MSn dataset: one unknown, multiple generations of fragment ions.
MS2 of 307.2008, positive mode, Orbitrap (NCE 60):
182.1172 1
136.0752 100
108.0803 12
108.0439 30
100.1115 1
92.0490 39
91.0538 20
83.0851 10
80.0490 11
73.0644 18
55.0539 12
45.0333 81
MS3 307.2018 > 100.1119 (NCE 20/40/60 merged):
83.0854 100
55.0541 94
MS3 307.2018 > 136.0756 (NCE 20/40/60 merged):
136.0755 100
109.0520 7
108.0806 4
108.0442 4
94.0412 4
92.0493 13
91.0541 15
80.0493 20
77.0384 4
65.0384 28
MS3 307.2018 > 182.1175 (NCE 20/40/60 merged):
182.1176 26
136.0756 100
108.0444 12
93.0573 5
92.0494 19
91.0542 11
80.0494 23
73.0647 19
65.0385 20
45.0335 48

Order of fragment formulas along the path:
C17H27N2O3+ -(C11H13NO3)-> C6H14N+
C17H27N2O3+ -(C9H17NO2)-> C8H10NO+
C17H27N2O3+ -(C7H11NO)-> C10H16NO2+
{"adduct": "[M+H]+", "formula": "C17H26N2O3", "smiles": "C1CCC(NC(=O)Nc2ccccc2OCCOCC)CC1"}
